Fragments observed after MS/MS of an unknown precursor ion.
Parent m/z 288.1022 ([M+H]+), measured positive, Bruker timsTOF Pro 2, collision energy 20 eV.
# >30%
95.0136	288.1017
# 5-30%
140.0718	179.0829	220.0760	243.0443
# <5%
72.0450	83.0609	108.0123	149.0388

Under [M+H]+, neutral M equals 288.1022 - 1.0073 = 287.0949 Da.
Within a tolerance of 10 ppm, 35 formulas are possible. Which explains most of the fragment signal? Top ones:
C11H15ClFN5O 0.0 ppm, 100%
C10H15FN5O2P +0.6 ppm, 100%
C9H11F2N7O2 +2.4 ppm, 96%
C11H17N3O4S +3.3 ppm, 100%
Equal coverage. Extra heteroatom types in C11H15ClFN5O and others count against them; C11H17N3O4S stands (+3.3 ppm, RDBE 5).
Reading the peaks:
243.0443 C9H11N2O4S+, loss of dimethylamine or ethylamine (C2H7N)
220.0760 C7H14N3O3S+, loss of C4H4O
179.0829 C9H11N2O2+, loss of C2H7NO2S
140.0718 C7H10NO2+, loss of C4H8N2O2S
95.0136 C5H3O2+, loss of C6H15N3O2S
The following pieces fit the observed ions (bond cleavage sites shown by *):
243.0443 *S(=O)(=O)N1CCN(C(=O)c2ccco2)CC1
220.0760 *C(=O)N1CCN(S(=O)(=O)N(C)C)CC1
179.0829 *N1CCN(C(=O)c2ccco2)CC1
95.0136 *C(=O)c1ccco1
The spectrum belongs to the C11H17N3O4S compound CN(C)S(=O)(=O)N1CCN(C(=O)c2ccco2)CC1.
